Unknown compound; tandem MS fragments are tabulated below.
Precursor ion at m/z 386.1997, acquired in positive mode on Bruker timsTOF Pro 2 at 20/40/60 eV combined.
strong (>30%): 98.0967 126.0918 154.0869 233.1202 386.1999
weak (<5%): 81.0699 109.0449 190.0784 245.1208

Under [M+H]+, neutral M equals 386.1997 - 1.0073 = 385.1924 Da.
Elemental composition C20H24FN5O2 (+2.6 ppm, RDBE 11), picked from 58 formulas within 10 ppm.
Major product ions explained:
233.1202 C12H14FN4+, loss of C8H11NO2
154.0869 C8H12NO2+, loss of C12H13FN4
126.0918 C7H12NO+, loss of C13H13FN4O
98.0967 C6H12N+, loss of C14H13FN4O2
Bond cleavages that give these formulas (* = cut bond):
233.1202 *N1CCn2c(Cc3cccc(F)c3)nnc2C1
154.0869 *C(=O)CN1CCCCCC1=O
126.0918 *CN1CCCCCC1=O
The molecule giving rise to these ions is c1(F)cccc(Cc2nnc3n2CCN(C(=O)CN2CCCCCC2=O)C3)c1 (C20H24FN5O2).
